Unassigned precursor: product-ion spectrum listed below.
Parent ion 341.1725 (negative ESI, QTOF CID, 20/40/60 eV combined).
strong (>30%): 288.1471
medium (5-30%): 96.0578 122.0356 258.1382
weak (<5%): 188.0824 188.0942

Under [M-H]-, neutral M equals 341.1725 + 1.0073 = 342.1798 Da.
43 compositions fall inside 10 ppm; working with C17H22N6O2 (-1.9 ppm; RDBE 10).
Top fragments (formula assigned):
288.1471 C14H18N5O2-, loss of C3H3N
258.1382 C13H16N5O-, loss of C4H5NO
122.0356 C5H4N3O-, loss of C12H17N3O
96.0578 C4H6N3-, loss of C13H15N3O2
Everything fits Cc1cc(NC(=O)C2CCCOC2c2ccnn2C)nn1CCC#N, a C17H22N6O2 molecule.
